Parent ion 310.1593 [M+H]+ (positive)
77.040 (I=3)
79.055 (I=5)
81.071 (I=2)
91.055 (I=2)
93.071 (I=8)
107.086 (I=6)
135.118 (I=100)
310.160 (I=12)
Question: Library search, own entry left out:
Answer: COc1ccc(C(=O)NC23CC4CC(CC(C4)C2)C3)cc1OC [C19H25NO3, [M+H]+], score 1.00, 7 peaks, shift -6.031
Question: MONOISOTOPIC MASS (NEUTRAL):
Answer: 309.1511
Question: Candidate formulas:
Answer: C20H20FNO (-2.8 ppm), C15H23N3O2S (+3.0 ppm), C13H25FNO4P (+4.9 ppm), C10H24ClN7S (+5.8 ppm), C12H19N7O3 (-9.4 ppm); 25 CHNOPSFCl formulas within 10 ppm
Question: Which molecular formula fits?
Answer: C15H23N3O2S
Question: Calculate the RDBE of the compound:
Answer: 6
Question: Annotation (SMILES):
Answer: Cc1nc(S(=O)(=O)NC23CC4CC(CC(C4)C2)C3)cn1C
Question: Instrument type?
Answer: Bruker timsTOF Pro 2
Question: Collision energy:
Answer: stepped 20/40/60 eV
Question: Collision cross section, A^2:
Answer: 177.8
